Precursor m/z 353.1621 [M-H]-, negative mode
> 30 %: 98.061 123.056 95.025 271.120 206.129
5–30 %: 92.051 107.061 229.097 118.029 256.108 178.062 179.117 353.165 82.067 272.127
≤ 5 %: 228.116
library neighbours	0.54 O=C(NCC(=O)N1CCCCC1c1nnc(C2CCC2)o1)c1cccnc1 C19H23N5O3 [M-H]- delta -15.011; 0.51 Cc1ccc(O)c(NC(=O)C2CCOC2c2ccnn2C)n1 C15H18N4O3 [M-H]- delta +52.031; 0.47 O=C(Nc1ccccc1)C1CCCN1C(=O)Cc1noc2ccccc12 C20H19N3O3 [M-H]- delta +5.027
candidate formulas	C19H22N4O3 (+0.5 ppm), C16H23FN4O4 (-2.7 ppm), C18H26O7 (+4.3 ppm), C19H27FO3S (+8.1 ppm), C11H23FN6O6 (+8.7 ppm); 53 CHNOPSFCl formulas within 10 ppm
formula	C19H22N4O3
fragments	123.056 C6H7N2O-; 98.061 C5H8NO-; 95.025 C4H3N2O-
smiles	O=C(Nc1ccccc1)C(=O)N1CCCCC1c1nnc(C2CCC2)o1
instrument	Bruker timsTOF Pro 2
collision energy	40 eV
ccs	189.4
